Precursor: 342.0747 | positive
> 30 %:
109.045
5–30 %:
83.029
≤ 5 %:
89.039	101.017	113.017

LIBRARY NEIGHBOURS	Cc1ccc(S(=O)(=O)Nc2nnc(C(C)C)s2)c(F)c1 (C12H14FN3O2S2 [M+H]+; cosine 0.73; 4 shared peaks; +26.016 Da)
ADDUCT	[M+H]+
FORMULA	C14H16FN3O2S2
SMILES	O=S(=O)(Cc1ccc(F)cc1)N1CCN(c2nccs2)CC1
INSTRUMENT	Bruker timsTOF Pro 2
COLLISION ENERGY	60 eV
CCS	171.2
